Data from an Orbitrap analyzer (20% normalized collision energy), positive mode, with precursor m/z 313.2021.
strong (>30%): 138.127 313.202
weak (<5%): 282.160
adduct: [M+H]+
formula: C18H24N4O
fragments: 138.127 C9H16N+
class: Benzopyrazoles / Indazoles
name: granisetron
smiles: CN1C2CCCC1CC(NC(=O)c1nn(C)c3ccccc13)C2
